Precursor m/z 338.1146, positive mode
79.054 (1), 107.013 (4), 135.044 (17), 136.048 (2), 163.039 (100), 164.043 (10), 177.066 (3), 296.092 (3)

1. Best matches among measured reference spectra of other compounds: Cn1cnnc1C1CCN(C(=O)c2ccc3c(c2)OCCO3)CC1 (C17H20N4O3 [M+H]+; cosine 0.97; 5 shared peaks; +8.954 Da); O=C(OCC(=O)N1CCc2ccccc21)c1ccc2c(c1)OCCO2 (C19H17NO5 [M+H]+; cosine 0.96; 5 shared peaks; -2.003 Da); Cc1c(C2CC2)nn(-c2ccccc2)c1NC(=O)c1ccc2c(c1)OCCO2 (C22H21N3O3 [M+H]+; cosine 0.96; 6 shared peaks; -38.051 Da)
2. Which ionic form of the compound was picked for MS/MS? [M+H]+
3. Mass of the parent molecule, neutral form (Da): 337.1063
4. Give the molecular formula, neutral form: C18H15N3O4
5. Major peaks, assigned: 163.039 C9H7O3+, 135.044 C8H7O2+, 107.013 C6H3O2+
6. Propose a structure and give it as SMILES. Cc1cc(-c2nnco2)ccc1NC(=O)c1ccc2c(c1)OCCO2
7. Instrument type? Bruker timsTOF Pro 2
8. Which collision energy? 40 eV
9. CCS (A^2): 185.5
